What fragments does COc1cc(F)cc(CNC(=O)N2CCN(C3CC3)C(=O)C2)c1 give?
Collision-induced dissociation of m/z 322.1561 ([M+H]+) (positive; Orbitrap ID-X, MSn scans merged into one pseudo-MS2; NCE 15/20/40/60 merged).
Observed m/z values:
# mass/charge,Rel. Int.
42.0338,9
44.0495,6
56.0494,24
58.0650,24
70.0650,13
83.0290,13
84.0681,9
84.0806,32
96.0369,11
96.0807,9
109.0446,15
113.1070,100
139.0551,34
139.0863,13
141.1018,22
322.1560,14
